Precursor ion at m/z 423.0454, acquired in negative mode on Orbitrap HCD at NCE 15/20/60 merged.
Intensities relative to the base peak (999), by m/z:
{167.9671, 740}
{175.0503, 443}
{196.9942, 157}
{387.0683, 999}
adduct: [M+Cl]-
neutral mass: 388.0761
formula: C18H17ClN4O2S
fragments: 387.0683 C18H16ClN4O2S-, 196.9942 C8H6ClN2S-
smiles: CC(=O)Nc1ccc(NC(=O)CN(C)c2nc3c(Cl)cccc3s2)cc1
